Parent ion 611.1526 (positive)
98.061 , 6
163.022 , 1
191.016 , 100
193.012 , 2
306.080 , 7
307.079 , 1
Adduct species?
[2M+H]+
Provide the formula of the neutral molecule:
C15H15NO4S
MS2 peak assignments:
306.080 C15H16NO4S+; 191.016 C10H7O2S+; 98.061 C5H8NO+
Inferred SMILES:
Cc1ccc(-c2ccc(C(=O)OCC3CCC(=O)N3)s2)o1
MS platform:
Bruker timsTOF Pro 2
Energy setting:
40 eV
Collision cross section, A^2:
240.4
